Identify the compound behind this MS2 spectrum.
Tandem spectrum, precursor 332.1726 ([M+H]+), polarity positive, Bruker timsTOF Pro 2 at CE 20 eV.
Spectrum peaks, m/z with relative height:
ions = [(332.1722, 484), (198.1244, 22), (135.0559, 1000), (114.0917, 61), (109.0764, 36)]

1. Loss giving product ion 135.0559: C9H15N3O2
2. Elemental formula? C16H21N5O3
3. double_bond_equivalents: 9
4. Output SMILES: Cc1ccc(NC(=O)NC(c2nc(C)no2)C2CCOCC2)cn1
